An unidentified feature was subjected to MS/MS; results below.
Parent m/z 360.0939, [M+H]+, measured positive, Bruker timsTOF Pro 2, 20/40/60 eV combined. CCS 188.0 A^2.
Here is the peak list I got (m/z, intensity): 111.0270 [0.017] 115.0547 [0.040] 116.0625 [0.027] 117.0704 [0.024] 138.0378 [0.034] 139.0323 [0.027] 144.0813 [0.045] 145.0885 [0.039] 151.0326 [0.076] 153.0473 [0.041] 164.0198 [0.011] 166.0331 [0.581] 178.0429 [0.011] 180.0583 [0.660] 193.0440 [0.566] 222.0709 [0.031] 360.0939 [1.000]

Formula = C18H18ClN3OS
Rdbe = 11
Smiles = Cc1sc2nc(CN3CCc4cc(Cl)ccc4C3)[nH]c(=O)c2c1C
